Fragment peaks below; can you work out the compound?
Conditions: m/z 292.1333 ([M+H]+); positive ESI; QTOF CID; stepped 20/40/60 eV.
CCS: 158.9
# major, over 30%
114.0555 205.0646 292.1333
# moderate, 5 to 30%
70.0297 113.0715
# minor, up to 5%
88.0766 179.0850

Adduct [M+H]+ -> M = 292.1333 - 1.0073 = 291.1260 Da
Taking C11H21N3O4S from the 25 candidates at 10 ppm (+2.6 ppm error, RDBE 3).
Annotated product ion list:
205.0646 C7H13N2O3S+, loss of morpholine (C4H9NO)
114.0555 C5H8NO2+, loss of C6H14N2O2S
113.0715 C5H9N2O+, loss of C6H13NO3S
70.0297 C3H4NO+, loss of C8H18N2O3S
Matched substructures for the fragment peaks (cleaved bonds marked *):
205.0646 *C(=O)N1CCN(S(=O)(=O)CC)CC1
114.0555 *C(=O)N1CCOCC1
113.0715 *C(=O)N1CCN(*)CC1
It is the C11H21N3O4S compound drawn as CCS(=O)(=O)N1CCN(C(=O)N2CCOCC2)CC1.
